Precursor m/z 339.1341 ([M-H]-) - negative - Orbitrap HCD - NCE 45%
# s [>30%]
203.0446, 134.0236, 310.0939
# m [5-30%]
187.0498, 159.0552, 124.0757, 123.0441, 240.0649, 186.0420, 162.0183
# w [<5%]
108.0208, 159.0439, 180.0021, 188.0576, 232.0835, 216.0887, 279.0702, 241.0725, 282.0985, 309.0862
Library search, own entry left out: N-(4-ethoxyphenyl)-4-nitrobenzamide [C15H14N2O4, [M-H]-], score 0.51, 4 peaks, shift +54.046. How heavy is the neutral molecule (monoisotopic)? 340.1423. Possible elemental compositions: C13H29N2O2PS2 (+1.7 ppm), C19H20N2O4 (-2.7 ppm), C17H19F3N2O2 (+4.5 ppm); 30 CHNOPSFCl formulas within 5 ppm. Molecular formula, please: C19H20N2O4. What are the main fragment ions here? 310.0939 C17H14N2O4-; 203.0446 C10H7N2O3-; 187.0498 C10H7N2O2-. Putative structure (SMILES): CCOc1ccc(-c2n[nH]c(C)c2Oc2cccc(OC)c2)c(O)c1.
